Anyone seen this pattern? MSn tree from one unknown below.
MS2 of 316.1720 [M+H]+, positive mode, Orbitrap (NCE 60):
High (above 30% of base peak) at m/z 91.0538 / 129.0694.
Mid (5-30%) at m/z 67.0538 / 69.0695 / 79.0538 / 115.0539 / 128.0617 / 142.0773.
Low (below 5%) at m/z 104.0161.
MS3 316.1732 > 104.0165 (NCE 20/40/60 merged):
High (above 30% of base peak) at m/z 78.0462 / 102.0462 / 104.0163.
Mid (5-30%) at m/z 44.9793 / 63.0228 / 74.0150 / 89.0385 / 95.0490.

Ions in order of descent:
C19H26NOS+ -(C16H20)-> C3H6NOS+
Determine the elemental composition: C19H25NOS
Inferred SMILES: O=C(CSC1CCCC1)N1CC2(CC(c3ccccc3)C2)C1
